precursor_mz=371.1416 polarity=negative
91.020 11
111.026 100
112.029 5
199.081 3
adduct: [M-H]-
neutral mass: 372.1485
candidate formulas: C20H21FN2O4 (+0.9 ppm), C14H25N6O2PS (-2.3 ppm), C14H30Cl2N4OS (-7.7 ppm), C17H25FN2O4S (-8.1 ppm); 99 CHNOPSFCl formulas within 10 ppm
formula: C20H21FN2O4
fragments: 111.026 C6H4FO-
smiles: c1cc(F)ccc1OCC(=O)Nc1ccc(CC(=O)N2CCOCC2)cc1
instrument: Bruker timsTOF Pro 2
collision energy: 60 eV
ccs: 195.2
